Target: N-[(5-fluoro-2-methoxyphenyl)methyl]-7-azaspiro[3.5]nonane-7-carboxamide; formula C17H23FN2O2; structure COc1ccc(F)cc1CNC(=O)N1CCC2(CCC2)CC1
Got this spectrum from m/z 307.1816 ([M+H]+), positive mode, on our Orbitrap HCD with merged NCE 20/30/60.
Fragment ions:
<peaks>
55.054 [0.05]
67.054 [0.51]
79.054 [0.07]
81.070 [0.25]
83.029 [0.03]
91.054 [0.03]
95.085 [0.03]
107.085 [0.03]
109.045 [0.46]
109.101 [0.12]
111.060 [0.06]
125.040 [0.03]
126.127 [0.03]
127.055 [0.02]
137.051 [0.03]
139.055 [1.00]
152.107 [0.78]
167.118 [0.03]
248.089 [0.03]
307.182 [0.20]
</peaks>
